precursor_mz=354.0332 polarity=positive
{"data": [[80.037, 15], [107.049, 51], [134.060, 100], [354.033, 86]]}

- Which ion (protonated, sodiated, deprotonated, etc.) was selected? [M+H]+
- Which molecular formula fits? C12H11N5O4S2
- What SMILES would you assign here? NS(=O)(=O)c1ccc(S(=O)(=O)Nc2ccc3nncn3c2)cc1
- MS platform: Bruker timsTOF Pro 2
- Collision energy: stepped 20/40/60 eV
- CCS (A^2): 182.9
